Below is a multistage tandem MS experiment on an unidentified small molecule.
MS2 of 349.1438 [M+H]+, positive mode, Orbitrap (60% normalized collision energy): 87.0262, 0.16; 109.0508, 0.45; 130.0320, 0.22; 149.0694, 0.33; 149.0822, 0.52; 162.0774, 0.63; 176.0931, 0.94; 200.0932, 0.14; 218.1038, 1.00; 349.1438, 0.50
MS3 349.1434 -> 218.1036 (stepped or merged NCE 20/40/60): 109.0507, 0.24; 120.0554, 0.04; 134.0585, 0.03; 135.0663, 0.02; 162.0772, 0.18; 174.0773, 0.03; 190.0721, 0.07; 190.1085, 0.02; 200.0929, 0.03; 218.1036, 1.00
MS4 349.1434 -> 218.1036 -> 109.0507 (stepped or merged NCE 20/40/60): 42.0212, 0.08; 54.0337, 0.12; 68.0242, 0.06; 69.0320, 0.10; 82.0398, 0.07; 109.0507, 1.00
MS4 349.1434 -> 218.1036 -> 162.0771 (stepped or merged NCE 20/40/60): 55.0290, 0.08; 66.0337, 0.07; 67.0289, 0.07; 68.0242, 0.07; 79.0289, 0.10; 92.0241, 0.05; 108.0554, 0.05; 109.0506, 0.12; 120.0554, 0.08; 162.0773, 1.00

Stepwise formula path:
C15H21N6O2S+ -(C5H9NOS)-> C10H12N5O+ -(C3H4O)-> C7H8N5+
1. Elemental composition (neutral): C15H20N6O2S
2. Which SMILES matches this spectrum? Cc1cc(N2CCOC(C(=O)N3CCSCC3)C2)n2ncnc2n1
